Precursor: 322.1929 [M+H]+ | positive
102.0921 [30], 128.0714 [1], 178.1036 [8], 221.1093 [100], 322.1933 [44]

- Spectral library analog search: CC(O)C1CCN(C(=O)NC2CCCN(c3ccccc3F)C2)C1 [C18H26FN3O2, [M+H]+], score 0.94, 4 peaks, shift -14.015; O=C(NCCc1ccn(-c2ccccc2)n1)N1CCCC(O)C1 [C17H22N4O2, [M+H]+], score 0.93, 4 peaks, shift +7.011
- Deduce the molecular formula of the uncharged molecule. C17H24FN3O2
- Top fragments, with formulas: 221.1093 C12H14FN2O+; 178.1036 C11H13FN+; 102.0921 C5H12NO+
- What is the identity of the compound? N-[1-(2-fluorophenyl)piperidin-3-yl]-3-(hydroxymethyl)pyrrolidine-1-carboxamide
- Inferred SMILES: O=C(NC1CCCN(c2ccccc2F)C1)N1CCC(CO)C1
- Instrument: Bruker timsTOF Pro 2
- Energy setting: 20 eV
- CCS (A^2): 176.3
